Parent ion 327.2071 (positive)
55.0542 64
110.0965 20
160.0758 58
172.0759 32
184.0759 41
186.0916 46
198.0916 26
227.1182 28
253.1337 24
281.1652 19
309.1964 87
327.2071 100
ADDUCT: [M+H]+
NEUTRAL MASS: 326.1994
CANDIDATE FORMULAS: C20H26N2O2 (+1.2 ppm), C14H32Cl2N4 (-1.8 ppm), C17H27FN2O3 (-2.3 ppm), C15H27ClN6 (+3.8 ppm); 14 CHNOPSFCl formulas within 5 ppm
FORMULA: C20H26N2O2
RDBE: 9
CLASS: Cinchona alkaloids
SMILES: CCC1CN2CCC1CC2C(O)c1ccnc2ccc(OC)cc12
NAME: Hydroquinine
MAIN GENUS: Cinchona
INSTRUMENT: Orbitrap ID-X
COLLISION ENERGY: NCE 45
